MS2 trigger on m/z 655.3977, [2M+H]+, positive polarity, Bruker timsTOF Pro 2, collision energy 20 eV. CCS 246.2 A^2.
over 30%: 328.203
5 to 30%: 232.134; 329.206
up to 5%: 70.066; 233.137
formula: C19H25N3O2
precursor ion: C38H51N6O4+
smiles: COc1ccc(C)cc1CC(=O)N1CCCC1c1c(C)n[nH]c1C
